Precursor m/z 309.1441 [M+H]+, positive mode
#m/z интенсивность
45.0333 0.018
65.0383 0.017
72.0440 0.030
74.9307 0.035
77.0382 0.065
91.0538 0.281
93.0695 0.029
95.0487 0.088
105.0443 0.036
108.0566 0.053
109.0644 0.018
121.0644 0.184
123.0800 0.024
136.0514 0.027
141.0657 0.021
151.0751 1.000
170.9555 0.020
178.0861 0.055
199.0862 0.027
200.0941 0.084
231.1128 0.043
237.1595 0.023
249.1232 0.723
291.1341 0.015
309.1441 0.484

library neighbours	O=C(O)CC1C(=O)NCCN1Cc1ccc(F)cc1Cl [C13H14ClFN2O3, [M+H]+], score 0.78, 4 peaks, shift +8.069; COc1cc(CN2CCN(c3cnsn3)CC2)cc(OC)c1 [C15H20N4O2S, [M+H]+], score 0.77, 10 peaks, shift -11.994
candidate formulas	C18H25ClS (+0.9 ppm), C15H20N2O5 (-1.3 ppm), C10H21ClN6O3 (+1.5 ppm); 14 CHNOPSFCl formulas within 5 ppm
formula	C15H20N2O5
fragments	249.1232 C13H17N2O3+; 200.0941 C12H12N2O+; 178.0861 C10H12NO2+; 151.0751 C9H11O2+; 121.0644 C8H9O+; 95.0487 C6H7O+; 91.0538 C7H7+; 77.0382 C6H5+
neutral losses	C2H4O2 (acetic acid) to 249.1232
smiles	COc1cc(CN2CCNC(=O)C2CC(=O)O)cc(OC)c1
instrument	Orbitrap ID-X
collision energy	merged NCE 15/20/30/60
